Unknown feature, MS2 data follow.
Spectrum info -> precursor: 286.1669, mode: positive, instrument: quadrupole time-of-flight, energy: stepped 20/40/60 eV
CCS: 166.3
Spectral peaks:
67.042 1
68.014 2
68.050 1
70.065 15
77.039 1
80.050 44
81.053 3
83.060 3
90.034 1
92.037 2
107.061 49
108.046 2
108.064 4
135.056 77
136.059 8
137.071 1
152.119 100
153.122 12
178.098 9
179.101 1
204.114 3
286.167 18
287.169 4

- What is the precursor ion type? [M+H]+
- From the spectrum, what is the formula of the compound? C15H19N5O
- What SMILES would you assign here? Cc1cnn(C2CCN(C(=O)c3c[nH]nc3C3CC3)C2)c1
